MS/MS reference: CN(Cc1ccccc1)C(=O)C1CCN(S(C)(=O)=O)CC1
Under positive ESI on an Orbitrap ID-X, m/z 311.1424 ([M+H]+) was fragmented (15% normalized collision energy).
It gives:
**major, over 30%** 91.054 [C7H7+] / 219.080 [C8H15N2O3S+] / 311.143 [C15H23N2O3S+]
**moderate, 5 to 30%** 122.096 [C8H12N+] / 162.058 [C6H12NO2S+]
**minor, up to 5%** 124.076 [C7H10NO+] / 190.053 [C7H12NO3S+] / 202.090
